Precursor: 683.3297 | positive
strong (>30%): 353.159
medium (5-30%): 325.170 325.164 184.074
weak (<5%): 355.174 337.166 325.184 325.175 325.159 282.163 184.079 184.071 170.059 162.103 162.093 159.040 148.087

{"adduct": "[2M+Na]+", "formula": "C17H22N4O3", "fragments": "353.159 C17H22N4NaO3+; 184.074 C10H11NNaO+; 148.087 C8H10N3+", "smiles": "C(C(C)C)n1ncnc1CN1CCOc2ccccc2C1C(=O)O", "instrument": "Bruker timsTOF Pro 2", "collision_energy": "20/40/60 eV combined", "ccs": "257.6"}
